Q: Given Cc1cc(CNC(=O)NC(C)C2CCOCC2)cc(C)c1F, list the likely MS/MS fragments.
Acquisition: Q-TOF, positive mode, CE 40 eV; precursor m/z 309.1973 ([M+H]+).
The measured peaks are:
137.077 = 100 <C9H10F+>,
130.123 = 3 <C7H16NO+>,
115.055 = 2,
113.096 = 22 <C7H13O+>,
95.086 = 27 <C7H11+>,
91.054 = 2 <C7H7+>,
83.085 = 4 <C6H11+>,
71.049 = 2 <C4H7O+>,
69.070 = 9 <C5H9+>,
67.054 = 3 <C5H7+>
